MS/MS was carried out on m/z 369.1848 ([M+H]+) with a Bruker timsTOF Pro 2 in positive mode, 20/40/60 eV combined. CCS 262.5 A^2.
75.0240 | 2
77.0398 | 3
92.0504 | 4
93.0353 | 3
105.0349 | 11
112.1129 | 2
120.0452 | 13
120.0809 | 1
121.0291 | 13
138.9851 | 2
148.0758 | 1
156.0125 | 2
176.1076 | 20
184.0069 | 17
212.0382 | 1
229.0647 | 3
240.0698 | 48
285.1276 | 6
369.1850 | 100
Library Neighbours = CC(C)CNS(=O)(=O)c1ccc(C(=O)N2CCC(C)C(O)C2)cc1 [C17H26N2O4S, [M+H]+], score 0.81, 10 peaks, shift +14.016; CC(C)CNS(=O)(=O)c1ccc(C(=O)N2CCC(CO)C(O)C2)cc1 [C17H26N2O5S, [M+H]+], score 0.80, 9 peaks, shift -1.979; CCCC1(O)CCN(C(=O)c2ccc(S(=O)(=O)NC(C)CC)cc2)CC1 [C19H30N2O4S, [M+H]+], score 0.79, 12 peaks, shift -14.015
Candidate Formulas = C18H28N2O4S (+1.5 ppm), C11H25F5N6S (-1.7 ppm), C21H27F3S (-2.8 ppm), C11H25FN8O3S (+5.7 ppm), C11H20F4N10 (-9.0 ppm); 65 CHNOPSFCl formulas within 10 ppm
Formula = C18H28N2O4S
Precursor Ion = C18H29N2O4S+
Rdbe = 6
Groups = amide, sulfonamide, benzene ring
Smiles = CCC(C)NS(=O)(=O)c1ccc(C(=O)N(CC)CC2CCCO2)cc1
